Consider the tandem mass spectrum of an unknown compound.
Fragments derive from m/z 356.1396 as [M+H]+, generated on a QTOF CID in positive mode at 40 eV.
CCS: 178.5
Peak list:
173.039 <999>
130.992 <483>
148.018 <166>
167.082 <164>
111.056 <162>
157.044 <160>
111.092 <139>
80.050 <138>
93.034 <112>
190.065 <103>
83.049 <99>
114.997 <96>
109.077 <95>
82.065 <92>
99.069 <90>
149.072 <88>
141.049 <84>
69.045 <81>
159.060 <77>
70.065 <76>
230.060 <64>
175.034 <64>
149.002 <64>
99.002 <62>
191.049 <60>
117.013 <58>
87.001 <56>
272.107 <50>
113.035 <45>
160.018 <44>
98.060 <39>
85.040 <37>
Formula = C14H21N5O4S
Smiles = Cc1noc(C2CCC(CNS(=O)(=O)c3cn(C(C)C)cn3)O2)n1
